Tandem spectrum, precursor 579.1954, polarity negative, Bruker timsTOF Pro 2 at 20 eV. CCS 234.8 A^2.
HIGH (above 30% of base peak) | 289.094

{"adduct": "[2M-H]-", "formula": "C13H14N4O4", "fragments": "289.094 C13H13N4O4-"}
